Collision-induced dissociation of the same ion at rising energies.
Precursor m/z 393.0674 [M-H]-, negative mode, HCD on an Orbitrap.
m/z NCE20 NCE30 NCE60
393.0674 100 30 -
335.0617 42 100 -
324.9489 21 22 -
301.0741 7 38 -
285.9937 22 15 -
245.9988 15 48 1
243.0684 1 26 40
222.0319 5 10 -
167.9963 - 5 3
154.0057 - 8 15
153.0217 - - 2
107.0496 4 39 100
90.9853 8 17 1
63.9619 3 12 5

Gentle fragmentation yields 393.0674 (C18H18ClN2O4S-) as the main ion, while stronger fragmentation makes 107.0496 (C7H7O-) the main ion.
- So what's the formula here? C18H19ClN2O4S
- What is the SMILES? Cc1cccc(OCC(=O)Nc2ccc(Cl)c(N3CCCS3(=O)=O)c2)c1
